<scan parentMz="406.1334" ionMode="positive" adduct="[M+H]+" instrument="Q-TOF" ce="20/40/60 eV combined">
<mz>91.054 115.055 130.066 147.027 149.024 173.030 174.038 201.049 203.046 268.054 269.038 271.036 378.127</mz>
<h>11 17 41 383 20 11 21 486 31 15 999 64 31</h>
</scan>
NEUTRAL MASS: 405.1259
PRECURSOR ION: C21H20N5O2S+
FRAGMENTS: 378.127 C21H20N3O2S+; 269.038 C14H9N2O2S+
NEUTRAL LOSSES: N2 (nitrogen) to 378.127
FORMULA: C21H19N5O2S
RDBE: 15
GROUPS: amide, benzene ring, thiazole, pyrimidine, alkyne
SMILES: C#CCCC1(CCNC(=O)c2cnc3sc(Cc4ccccc4)cn3c2=O)N=N1
